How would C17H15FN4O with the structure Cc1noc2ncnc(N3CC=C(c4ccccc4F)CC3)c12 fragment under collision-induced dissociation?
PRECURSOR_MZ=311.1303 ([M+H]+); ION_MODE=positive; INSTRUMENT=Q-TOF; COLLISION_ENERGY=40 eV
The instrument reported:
163.062	100 C7H7N4O+
107.024	58
159.061	45 C11H8F+
174.072	33 C11H9FN+
146.053	31 C10H7F+
109.040	25
280.089	25 C16H11FN3O+
198.072	22
